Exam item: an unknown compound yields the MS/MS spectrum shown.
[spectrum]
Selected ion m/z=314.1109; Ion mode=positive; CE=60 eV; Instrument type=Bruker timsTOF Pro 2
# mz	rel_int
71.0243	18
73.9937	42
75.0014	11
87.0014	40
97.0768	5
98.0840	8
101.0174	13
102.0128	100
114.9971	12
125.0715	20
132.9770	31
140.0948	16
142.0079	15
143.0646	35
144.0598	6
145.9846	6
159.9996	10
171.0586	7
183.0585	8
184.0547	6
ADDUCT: [M+H]+
NEUTRAL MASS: 313.1031
FORMULA: C12H19N5OS2
SMILES: CC(C)Nc1nnc(SCc2nnc(C(C)(C)C)o2)s1
